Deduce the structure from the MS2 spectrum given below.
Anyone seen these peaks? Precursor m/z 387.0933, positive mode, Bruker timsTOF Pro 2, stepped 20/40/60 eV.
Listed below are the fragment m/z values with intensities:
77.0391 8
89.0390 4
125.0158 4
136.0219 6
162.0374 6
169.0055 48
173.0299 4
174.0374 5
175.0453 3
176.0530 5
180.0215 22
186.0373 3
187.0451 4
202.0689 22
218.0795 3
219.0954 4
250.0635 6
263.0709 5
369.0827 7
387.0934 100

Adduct [M+H]+ -> M = 387.0933 - 1.0073 = 386.0860 Da
185 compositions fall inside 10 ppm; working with C20H19ClN2O2S (+1.2 ppm; RDBE 12).
The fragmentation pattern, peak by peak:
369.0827 C20H18ClN2OS+, loss of water (H2O)
250.0635 C13H13ClNO2+, loss of C7H7NS
202.0689 C12H12NS+, loss of C8H8ClNO2
180.0215 C9H7ClNO+, loss of C11H13NOS
174.0374 C10H8NS+, loss of C10H12ClNO2
169.0055 C8H6ClO2+, loss of C12H14N2S
162.0374 C9H8NS+, loss of C11H12ClNO2
136.0219 C7H6NS+, loss of C13H14ClNO2
77.0391 C6H5+, loss of C14H15ClN2O2S; phenyl
Putative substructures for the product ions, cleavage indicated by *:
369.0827 *C(=O)c1cccc(Cl)c1CN1CCC(c2nc3ccccc3s2)CC1
250.0635 *C1CCN(Cc2c(Cl)cccc2C(=O)O)CC1
202.0689 *CCC(CC*)c1nc2ccccc2s1
169.0055 *Cc1c(Cl)cccc1C(=O)O
These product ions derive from O=C(O)c1cccc(Cl)c1CN1CCC(c2nc3ccccc3s2)CC1, molecular formula C20H19ClN2O2S.
